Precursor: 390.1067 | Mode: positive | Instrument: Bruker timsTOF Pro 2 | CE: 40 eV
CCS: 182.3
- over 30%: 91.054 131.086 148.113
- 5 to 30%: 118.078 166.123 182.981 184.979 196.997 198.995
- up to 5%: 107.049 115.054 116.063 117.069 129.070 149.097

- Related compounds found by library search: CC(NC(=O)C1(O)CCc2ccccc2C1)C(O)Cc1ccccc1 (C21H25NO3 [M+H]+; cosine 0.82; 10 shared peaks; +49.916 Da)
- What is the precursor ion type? [M+H]+
- Which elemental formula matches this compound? C20H24BrNO2
- Signature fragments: 91.054 = benzyl/tropylium
- Enter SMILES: Cc1cc(CCC(=O)NC(C)C(O)Cc2ccccc2)ccc1Br
